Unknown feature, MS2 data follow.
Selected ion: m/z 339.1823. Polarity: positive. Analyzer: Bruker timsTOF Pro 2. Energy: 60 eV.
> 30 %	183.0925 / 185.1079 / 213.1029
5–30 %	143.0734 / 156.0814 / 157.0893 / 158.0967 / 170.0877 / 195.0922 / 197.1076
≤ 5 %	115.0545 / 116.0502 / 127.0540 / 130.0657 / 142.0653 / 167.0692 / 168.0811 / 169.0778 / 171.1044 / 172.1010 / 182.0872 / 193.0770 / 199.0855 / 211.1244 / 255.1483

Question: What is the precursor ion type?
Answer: [M+H]+
Question: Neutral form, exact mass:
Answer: 338.1743
Question: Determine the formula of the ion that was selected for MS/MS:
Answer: C19H23N4O2+
Question: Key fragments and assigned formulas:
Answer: 213.1029 C13H13N2O+, 195.0922 C13H11N2+, 185.1079 C12H13N2+, 183.0925 C12H11N2+, 157.0893 C11H11N+
Question: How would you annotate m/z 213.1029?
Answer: C13H13N2O+
Question: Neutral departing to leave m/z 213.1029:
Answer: C6H10N2O
Question: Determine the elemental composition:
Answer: C19H22N4O2
Question: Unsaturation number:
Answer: 11
Question: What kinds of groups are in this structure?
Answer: aniline nitrogen; benzene ring; pyridine; morpholine
Question: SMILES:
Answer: Cc1nnc(C2CN(c3c(C)c(C)nc4ccccc34)CC(C)O2)o1
